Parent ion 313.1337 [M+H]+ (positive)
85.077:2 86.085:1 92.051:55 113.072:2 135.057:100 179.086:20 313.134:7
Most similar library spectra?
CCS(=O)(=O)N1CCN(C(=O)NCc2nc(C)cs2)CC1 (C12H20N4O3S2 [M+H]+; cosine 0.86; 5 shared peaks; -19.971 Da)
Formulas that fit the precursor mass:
C13H18ClFN6 (-0.4 ppm), C10H21FN4O4S (-1.1 ppm), C13H20N4O3S (+2.6 ppm), C14H21N2O4P (+8.1 ppm); 40 CHNOPSFCl formulas within 10 ppm
What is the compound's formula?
C13H20N4O3S
Peak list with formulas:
179.086 C6H15N2O2S+; 135.057 C7H7N2O+; 92.051 C6H6N+
Substructures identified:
sulfonamide, urea, pyridine, piperazine
What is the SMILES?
CCS(=O)(=O)N1CCN(C(=O)NCc2ccccn2)CC1
MS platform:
Bruker timsTOF Pro 2
CE:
20/40/60 eV combined
Collision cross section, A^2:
161.4
